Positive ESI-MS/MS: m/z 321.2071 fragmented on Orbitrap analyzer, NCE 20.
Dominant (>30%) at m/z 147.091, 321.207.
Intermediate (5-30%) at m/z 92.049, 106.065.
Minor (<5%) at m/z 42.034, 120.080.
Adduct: [M+H]+
Neutral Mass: 320.2001
Precursor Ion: C20H25N4+
Fragments: 147.091 C9H11N2+; 120.080 C8H10N+; 106.065 C7H8N+; 92.049 C6H6N+; 42.034 C2H4N+
Formula: C20H24N4
Rdbe: 11
Groups: tertiary amine, benzene ring, pyridine, imidazole
Name: 2-tert-butyl-1-{1-[(pyridin-3-yl)methyl]azetidin-3-yl}-1H-1,3-benzodiazole
Smiles: CC(C)(C)c1nc2ccccc2n1C1CN(Cc2cccnc2)C1
